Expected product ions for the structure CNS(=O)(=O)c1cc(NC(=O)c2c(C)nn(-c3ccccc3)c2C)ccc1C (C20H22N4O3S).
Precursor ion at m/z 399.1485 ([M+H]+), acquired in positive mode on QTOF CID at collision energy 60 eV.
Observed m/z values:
<m_z>118.0654 130.0656 159.0593 171.0920 172.1001 173.1076 199.0876 288.1139</m_z>
<height>0.08 0.12 0.06 0.05 0.06 0.05 1.00 0.05</height>
